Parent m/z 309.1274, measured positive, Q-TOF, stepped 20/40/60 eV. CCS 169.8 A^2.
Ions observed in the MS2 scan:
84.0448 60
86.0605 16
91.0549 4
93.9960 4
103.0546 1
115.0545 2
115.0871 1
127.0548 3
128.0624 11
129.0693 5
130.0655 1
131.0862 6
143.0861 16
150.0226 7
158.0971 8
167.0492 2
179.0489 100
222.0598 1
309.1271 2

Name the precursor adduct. [M+H]+. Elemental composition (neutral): C15H20N2O3S. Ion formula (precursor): C15H21N2O3S+. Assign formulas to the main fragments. 143.0861 C11H11+; 86.0605 C4H8NO+; 84.0448 C4H6NO+. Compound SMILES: O=S(=O)(N1CC=C(c2ccccc2)CC1)N1CCOCC1. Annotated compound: 4-[(4-phenyl-1,2,3,6-tetrahydropyridin-1-yl)sulfonyl]morpholine.
